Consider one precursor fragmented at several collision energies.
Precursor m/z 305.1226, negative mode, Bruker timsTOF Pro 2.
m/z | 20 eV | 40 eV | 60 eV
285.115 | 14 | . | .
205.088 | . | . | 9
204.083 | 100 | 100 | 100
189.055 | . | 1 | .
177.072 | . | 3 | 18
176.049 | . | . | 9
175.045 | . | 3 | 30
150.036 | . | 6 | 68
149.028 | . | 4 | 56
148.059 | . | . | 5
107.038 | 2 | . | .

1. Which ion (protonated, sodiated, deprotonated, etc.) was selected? [M-H]-
2. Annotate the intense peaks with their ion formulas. 285.115 C15H14FN4O-, 204.083 C12H11FNO-, 177.072 C11H10FO-, 150.036 C8H5FNO-
3. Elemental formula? C15H16F2N4O
4. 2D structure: O=C(NCc1nnc[nH]1)C1(c2ccc(F)cc2F)CCCC1
